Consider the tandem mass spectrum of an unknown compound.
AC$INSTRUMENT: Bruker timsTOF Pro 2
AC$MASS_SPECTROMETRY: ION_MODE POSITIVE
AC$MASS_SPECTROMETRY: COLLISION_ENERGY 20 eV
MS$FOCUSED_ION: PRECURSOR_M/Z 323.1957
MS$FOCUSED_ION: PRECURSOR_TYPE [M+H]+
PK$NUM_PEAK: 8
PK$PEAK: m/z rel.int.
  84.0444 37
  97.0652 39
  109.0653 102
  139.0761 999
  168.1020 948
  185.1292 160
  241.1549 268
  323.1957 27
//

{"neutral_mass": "322.1893", "formula": "C17H26N2O4", "rdbe": "6", "smiles": "C(OC)C(NC(=O)N1CCCOC2CCCC21)c1ccc(C)o1"}
